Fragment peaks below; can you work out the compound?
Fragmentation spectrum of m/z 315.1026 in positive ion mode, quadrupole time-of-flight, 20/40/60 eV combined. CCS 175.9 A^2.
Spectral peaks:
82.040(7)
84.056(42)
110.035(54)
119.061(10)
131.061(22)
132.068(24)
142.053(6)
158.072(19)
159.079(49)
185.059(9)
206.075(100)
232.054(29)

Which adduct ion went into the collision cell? [M+H]+
What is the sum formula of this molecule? C14H14N6OS
Give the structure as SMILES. CSc1cnn(-c2ccccc2)c1NC(=O)Nc1cc[nH]n1
